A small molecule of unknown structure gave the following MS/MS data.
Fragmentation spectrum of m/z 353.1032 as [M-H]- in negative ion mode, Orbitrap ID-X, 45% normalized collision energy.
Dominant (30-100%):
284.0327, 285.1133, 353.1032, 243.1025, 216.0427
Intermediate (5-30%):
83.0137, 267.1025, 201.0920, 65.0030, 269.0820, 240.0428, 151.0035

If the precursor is [M-H]-, then M = 353.1032 + 1.0073 = 354.1105 Da.
Even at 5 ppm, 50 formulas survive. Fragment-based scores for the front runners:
C11H20FN4O6P +0.1 ppm, 76%
C20H18O6 +0.4 ppm, 100%
C18H20F2O3S +1.0 ppm, 100%
C10H16F2N6O6 +1.5 ppm, 74%
C13H18N6O4S -1.5 ppm, 79%
Parsimony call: C20H18O6 (+0.4 ppm, RDBE 12) beats C18H20F2O3S, which covers the fragments equally but needs more heteroatom kinds.
Sub-formulas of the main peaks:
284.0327 C15H8O6-, loss of C5H9
240.0428 C14H8O4-, loss of C6H9O2
151.0035 C7H3O4-, loss of C13H14O2; flavonoid A-ring RDA ion (1,3A-)
Pretty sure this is Licoisoflavone A, C20H18O6, SMILES CC(C)=CCc1c(O)ccc(-c2coc3cc(O)cc(O)c3c2=O)c1O.
Into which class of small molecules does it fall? Phenylpropanoids and polyketides > Isoflavonoids
